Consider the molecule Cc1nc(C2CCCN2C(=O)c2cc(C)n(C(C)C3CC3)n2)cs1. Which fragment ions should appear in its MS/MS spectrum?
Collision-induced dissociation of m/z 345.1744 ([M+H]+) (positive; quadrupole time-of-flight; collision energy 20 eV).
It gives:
(152.053, 15)(C8H10NS+) (169.080, 2)(C8H13N2S+) (177.103, 5)(C10H13N2O+) (277.112, 97)(C13H17N4OS+) (345.175, 100)(C18H25N4OS+)
